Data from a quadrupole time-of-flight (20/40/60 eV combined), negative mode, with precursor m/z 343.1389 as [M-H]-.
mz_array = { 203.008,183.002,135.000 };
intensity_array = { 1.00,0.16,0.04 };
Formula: C15H19F3N4O2
Precursor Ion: C15H18F3N4O2-
Smiles: N(C(=O)N1CCC12CCN(C)CC2)c1cc(C(F)(F)F)c[nH]c1=O
